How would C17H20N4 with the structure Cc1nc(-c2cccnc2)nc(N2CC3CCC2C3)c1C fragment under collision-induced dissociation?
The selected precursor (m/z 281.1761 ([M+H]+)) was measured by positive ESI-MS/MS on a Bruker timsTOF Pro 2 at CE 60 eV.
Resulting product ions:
m/z | Relative intensity | Annotation
--- | --- | ---
77.0391 | 41 | C6H5+
78.0356 | 24 | C5H4N+
79.0545 | 68 | C6H7+
80.0499 | 16 | C5H6N+
81.0451 | 18 | 
81.0703 | 34 | C6H9+
97.0767 | 22 | 
105.0451 | 97 | C6H5N2+
143.0606 | 30 | 
170.0719 | 21 | C10H8N3+
174.1027 | 24 | C10H12N3+
184.0875 | 94 | C11H10N3+
186.1005 | 26 | 
201.1137 | 100 | C11H13N4+
213.1138 | 42 | C12H13N4+
225.1133 | 17 | C13H13N4+
